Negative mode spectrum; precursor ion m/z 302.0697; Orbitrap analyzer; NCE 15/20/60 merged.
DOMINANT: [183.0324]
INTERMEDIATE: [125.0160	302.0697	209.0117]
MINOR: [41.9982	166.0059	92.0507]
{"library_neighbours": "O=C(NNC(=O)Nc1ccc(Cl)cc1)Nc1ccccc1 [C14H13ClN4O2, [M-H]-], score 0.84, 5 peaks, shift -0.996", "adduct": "[M-H]-", "candidate_formulas": "C11H12F3N5S (+1.4 ppm), C15H14ClN3O2 (-1.6 ppm), C12H17NO6S (-2.2 ppm); 22 CHNOPSFCl formulas within 5 ppm", "formula": "C15H14ClN3O2", "smiles": "O=C(Cc1ccccc1Cl)NNC(=O)Nc1ccccc1"}
